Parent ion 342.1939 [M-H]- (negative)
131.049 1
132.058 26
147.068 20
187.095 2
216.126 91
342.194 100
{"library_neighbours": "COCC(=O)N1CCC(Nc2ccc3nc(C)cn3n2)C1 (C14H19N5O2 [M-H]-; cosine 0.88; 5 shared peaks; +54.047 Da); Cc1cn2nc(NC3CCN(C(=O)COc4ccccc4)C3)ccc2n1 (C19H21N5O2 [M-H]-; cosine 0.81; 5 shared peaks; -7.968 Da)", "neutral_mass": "343.2008", "formula": "C18H25N5O2", "precursor_ion": "C18H24N5O2-", "smiles": "O1CCCCC1CC(=O)N1CCC(Nc2ccc3nc(C)cn3n2)C1", "instrument": "Bruker timsTOF Pro 2", "collision_energy": "20/40/60 eV combined", "ccs": "186.0"}
